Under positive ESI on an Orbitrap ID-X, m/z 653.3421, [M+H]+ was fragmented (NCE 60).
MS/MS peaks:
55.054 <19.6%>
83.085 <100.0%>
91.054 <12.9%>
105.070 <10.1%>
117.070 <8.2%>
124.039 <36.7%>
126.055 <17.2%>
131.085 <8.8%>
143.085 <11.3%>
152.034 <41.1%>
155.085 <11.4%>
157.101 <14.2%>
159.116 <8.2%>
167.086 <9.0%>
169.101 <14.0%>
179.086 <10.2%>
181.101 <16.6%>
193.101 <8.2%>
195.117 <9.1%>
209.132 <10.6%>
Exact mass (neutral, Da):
652.3360
Annotated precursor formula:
C36H49N2O9+
What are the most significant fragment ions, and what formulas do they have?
126.055 C6H8NO2+, 124.039 C6H6NO2+, 91.054 C7H7+, 83.085 C6H11+, 55.054 C4H7+
Composition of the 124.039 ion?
C6H6NO2+
Which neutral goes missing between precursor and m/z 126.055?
C30H41NO7
What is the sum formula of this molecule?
C36H48N2O9
Count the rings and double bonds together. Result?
14
Any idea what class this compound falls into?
Organic acids and derivatives / Carboxylic acids and derivatives
Groups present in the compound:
ester, amide, lactam, ketone, alcohol, methoxy
Known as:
Hydroxymycotrienin A
Any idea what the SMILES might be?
COC1C=CC=CC=CCC(OC(=O)C(C)NC(=O)C2CCCCC2)C(C)C(O)C(C)=CCCC2=C(O)C(=O)C=C(NC(=O)C1)C2=O
